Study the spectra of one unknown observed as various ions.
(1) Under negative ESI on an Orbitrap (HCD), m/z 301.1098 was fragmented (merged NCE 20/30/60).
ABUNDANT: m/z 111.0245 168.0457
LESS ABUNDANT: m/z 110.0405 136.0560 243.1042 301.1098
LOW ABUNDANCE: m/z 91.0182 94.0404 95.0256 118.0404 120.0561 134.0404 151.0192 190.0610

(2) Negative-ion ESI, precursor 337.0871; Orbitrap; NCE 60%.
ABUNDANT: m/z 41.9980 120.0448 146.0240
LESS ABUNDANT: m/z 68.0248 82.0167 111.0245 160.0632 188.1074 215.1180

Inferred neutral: 302.1171 from 301.1098 as [M-H]-; 302.1177 from 337.0871 as [M+Cl]-
Top-ranked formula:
C15H15FN4O2
Exercise: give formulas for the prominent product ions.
from the [M+Cl]- precursor, 41.9980 CNO-
Give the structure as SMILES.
O=C(COc1ccc(F)cc1)NC1CN(c2cnccn2)C1
